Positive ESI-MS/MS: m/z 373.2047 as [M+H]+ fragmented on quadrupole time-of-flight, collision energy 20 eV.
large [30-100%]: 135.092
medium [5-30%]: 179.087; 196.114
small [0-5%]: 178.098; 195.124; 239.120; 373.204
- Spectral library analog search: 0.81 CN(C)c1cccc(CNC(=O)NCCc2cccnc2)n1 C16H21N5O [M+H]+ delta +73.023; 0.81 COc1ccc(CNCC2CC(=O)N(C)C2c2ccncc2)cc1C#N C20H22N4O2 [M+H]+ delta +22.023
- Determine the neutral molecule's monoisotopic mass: 372.1962
- Formula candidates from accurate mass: C17H26F2N4O3 (+0.3 ppm), C12H32N6O3S2 (-0.8 ppm), C14H27F3N4O4 (-2.7 ppm), C20H25FN4O2 (+3.4 ppm); 61 CHNOPSFCl formulas within 10 ppm
- What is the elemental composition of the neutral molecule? C20H25FN4O2
- Resolved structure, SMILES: c1cc(F)ccc1C(NC(=O)NC1CCCc2c1cnn2C)C1CCCO1
